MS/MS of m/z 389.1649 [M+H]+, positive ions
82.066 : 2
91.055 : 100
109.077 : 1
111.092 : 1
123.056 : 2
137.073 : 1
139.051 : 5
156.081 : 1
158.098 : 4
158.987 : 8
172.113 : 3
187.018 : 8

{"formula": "C19H24N4O3S", "fragments": "172.113 C12H14N+, 158.987 C4H3N2O3S+, 158.098 C11H12N+, 91.055 C7H7+", "rdbe": "10", "smiles": "O=S(=O)(c1cnn2c1OCCC2)N1CC2CCN(Cc3ccccc3)C2C1", "name": "rac-(3aR,6aR)-1-benzyl-5-{5H,6H,7H-pyrazolo[3,2-b][1,3]oxazine-3-sulfonyl}-octahydropyrrolo[3,4-b]pyrrole", "instrument": "Bruker timsTOF Pro 2", "collision_energy": "60 eV", "ccs": "187.3"}
